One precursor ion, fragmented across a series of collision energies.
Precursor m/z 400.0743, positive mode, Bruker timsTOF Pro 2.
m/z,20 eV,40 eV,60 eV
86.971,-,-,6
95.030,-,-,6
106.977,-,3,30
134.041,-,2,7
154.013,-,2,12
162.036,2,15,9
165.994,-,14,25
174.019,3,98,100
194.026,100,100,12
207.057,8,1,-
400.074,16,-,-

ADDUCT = [M+H]+
FORMULA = C17H13F4N3O2S
SMILES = CCC(NC(=O)c1cc(-c2cccc(F)c2)no1)c1nc(C(F)(F)F)cs1
